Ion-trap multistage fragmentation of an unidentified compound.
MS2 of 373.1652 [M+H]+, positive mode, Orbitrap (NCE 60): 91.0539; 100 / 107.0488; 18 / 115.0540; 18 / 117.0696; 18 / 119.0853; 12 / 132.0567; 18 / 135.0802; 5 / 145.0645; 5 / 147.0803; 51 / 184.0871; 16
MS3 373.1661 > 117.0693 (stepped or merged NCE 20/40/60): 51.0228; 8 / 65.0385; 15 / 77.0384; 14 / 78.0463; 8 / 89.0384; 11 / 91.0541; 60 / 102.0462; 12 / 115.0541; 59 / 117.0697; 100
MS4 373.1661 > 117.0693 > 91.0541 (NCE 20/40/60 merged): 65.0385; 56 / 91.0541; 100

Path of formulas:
C22H21N4O2+ -(C13H12N4O2)-> C9H9+ -(C2H2)-> C7H7+
FORMULA: C22H20N4O2
SMILES: COc1ccc(C2(c3nc(-c4cccc(-c5ccnn5C)c4)no3)CC2)cc1
